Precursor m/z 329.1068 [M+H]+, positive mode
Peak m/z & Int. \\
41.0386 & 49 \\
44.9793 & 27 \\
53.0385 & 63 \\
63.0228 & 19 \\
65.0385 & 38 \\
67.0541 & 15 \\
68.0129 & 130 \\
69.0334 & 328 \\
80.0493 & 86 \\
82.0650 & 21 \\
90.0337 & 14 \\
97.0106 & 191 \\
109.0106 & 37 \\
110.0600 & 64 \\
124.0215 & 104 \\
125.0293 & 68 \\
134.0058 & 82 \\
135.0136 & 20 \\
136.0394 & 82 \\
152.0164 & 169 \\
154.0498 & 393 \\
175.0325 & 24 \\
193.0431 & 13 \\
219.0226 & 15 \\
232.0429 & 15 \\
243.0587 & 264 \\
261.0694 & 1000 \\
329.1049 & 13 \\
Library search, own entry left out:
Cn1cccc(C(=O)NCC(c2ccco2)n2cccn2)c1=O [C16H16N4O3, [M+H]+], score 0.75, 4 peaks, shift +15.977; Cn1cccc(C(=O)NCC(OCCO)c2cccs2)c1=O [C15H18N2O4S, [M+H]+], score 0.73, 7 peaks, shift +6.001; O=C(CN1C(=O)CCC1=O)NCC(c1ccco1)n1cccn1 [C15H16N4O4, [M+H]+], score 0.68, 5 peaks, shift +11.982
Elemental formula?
C16H16N4O2S
Peak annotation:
261.0694 C13H13N2O2S+; 243.0587 C13H11N2OS+; 152.0164 C7H6NOS+; 97.0106 C5H5S+; 68.0129 C3H2NO+
Best-matching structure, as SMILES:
O=C(NCC(c1cccs1)n1cccn1)c1cc(C2CC2)on1
Instrument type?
Orbitrap ID-X, MSn scans merged into one pseudo-MS2
Energy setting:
NCE 15/20/40/60 merged
